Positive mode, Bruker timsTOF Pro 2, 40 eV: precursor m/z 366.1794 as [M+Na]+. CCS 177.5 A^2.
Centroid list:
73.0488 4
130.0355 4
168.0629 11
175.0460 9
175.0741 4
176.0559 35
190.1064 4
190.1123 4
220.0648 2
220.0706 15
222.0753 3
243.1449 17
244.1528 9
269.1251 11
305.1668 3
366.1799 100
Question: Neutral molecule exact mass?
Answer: 343.1896
Question: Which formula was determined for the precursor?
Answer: C19H25N3NaO3+
Question: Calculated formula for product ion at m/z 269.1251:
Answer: C14H18N2NaO2+
Question: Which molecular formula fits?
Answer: C19H25N3O3
Question: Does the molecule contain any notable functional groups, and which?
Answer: amide, urea, benzene ring, furan
Question: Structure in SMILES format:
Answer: Cc1ccccc1CC(C)(C)NC(=O)CNC(=O)NCc1ccco1
